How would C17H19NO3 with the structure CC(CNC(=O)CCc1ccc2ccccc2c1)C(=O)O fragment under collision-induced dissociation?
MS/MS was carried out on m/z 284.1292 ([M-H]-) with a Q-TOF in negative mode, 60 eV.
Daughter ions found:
+++ above 30% of base peak: [73.0294; 102.0559; 153.0707; 155.0878]
++ 5-30%: [127.0563; 180.0586; 181.0648]
+ below 5%: [85.0312]
